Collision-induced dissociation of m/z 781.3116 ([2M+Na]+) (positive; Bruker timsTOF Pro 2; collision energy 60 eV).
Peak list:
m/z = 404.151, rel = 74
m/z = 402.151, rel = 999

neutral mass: 379.1617
formula: C20H26FNO3S
